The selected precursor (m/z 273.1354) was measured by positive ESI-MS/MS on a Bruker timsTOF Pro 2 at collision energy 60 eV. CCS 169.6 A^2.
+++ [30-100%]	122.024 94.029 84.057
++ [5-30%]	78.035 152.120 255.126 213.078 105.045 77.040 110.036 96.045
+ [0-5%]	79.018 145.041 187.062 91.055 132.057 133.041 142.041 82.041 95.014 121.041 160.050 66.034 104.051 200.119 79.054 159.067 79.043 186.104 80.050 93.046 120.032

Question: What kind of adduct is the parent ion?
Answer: [M+H]+
Question: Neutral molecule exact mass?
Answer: 272.1273
Question: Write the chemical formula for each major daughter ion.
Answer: 255.126 C14H15N4O+; 213.078 C11H9N4O+; 152.120 C8H14N3+; 122.024 C6H4NO2+; 105.045 C6H5N2+; 94.029 C5H4NO+; 84.057 C3H6N3+; 78.035 C5H4N+
Question: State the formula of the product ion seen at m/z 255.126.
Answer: C14H15N4O+
Question: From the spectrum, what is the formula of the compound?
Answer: C14H16N4O2
Question: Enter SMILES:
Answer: O=C(Nc1cc(C2CCCC2)[nH]n1)c1ccc(O)nc1
